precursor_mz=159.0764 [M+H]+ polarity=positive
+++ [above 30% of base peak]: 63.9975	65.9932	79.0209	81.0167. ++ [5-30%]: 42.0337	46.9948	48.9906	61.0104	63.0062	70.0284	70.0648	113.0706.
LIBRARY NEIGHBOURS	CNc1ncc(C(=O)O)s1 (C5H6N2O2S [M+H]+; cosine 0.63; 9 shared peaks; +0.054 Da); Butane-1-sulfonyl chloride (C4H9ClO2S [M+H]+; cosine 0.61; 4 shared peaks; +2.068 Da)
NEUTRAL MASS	158.0691
CANDIDATE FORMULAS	C6H10N2O3 (-0.1 ppm)
FORMULA	C6H10N2O3
PRECURSOR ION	C6H11N2O3+
INSTRUMENT	Orbitrap ID-X
COLLISION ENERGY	60% (normalized)
